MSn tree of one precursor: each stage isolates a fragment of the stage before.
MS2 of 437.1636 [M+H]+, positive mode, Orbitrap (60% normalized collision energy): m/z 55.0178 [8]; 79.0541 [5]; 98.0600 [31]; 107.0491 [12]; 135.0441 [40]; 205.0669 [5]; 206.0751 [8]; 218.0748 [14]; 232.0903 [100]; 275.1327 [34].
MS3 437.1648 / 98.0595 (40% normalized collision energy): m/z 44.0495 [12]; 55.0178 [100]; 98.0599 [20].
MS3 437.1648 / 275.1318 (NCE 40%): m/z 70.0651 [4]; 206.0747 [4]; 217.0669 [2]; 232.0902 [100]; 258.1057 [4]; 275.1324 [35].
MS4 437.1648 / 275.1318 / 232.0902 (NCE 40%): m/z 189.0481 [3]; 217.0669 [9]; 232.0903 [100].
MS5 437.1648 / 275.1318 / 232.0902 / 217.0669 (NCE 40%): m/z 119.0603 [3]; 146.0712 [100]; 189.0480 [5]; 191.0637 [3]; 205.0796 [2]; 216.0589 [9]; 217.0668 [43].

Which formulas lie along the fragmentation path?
C23H25N4O3S+, minus C18H17N3O2S gives C5H8NO+
C23H25N4O3S+, minus C9H6O3 gives C14H19N4S+, minus C2H5N gives C12H14N3S+, minus CH3 gives C11H11N3S+
1. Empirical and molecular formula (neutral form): C23H24N4O3S
2. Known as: 1-(2,3-DIHYDRO-1,4-BENZODIOXINE-2-CARBONYL)-4-[5-(4-ETHYL-1,3-THIAZOL-2-YL)PYRIDIN-2-YL]PIPERAZINE
3. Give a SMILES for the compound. CCc1csc(-c2ccc(N3CCN(C(=O)C4COc5ccccc5O4)CC3)nc2)n1
